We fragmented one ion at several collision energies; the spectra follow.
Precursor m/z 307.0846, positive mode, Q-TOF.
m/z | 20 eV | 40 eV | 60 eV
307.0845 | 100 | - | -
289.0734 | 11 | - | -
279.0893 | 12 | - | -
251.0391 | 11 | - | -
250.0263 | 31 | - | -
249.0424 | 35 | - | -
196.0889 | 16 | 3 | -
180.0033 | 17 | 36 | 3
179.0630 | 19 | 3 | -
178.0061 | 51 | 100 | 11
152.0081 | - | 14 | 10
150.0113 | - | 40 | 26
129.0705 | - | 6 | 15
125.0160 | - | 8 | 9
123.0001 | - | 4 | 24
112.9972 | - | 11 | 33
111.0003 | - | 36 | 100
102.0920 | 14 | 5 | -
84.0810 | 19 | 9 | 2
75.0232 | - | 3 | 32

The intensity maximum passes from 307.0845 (C15H16ClN2O3+) at low energy to 111.0003 (C6H4Cl+) at high energy.
{"adduct": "[M+H]+", "fragments": "289.0734 C15H14ClN2O2+, 279.0893 C14H16ClN2O2+, 250.0263 C12H9ClNO3+, 249.0424 C12H10ClN2O2+, 178.0061 C9H5ClNO+, 150.0113 C8H5ClN+, 111.0003 C6H4Cl+, 102.0920 C5H12NO+", "formula": "C15H15ClN2O3", "smiles": "c1(C(=O)N2CCOC(C)C2)cc(-c2cccc(Cl)c2)no1"}
